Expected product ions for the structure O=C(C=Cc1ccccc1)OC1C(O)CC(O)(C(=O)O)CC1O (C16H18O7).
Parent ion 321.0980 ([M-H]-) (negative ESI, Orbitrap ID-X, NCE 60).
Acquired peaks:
| Ion m/z | Abundance | annotation |
| --- | --- | --- |
| 41.0027 | 3 | C2HO- |
| 43.0184 | 4 | C2H3O- |
| 57.0340 | 3 | C3H5O- |
| 59.0132 | 7 | C2H3O2- |
| 60.9925 | 2 |  |
| 67.0183 | 19 | C4H3O- |
| 69.0340 | 4 | C4H5O- |
| 71.0132 | 8 | C3H3O2- |
| 81.0339 | 3 | C5H5O- |
| 83.0495 | 4 | C5H7O- |
| 85.0288 | 2 | C4H5O2- |
| 93.0339 | 100 | C6H5O- |
| 109.0289 | 3 | C6H5O2- |
| 111.0081 | 2 | C5H3O3- |
| 111.0445 | 15 | C6H7O2- |
| 137.0236 | 9 | C7H5O3- |
| 147.0443 | 14 | C9H7O2- |
| 155.0341 | 3 | C7H7O4- |
| 173.0446 | 53 | C7H9O5- |
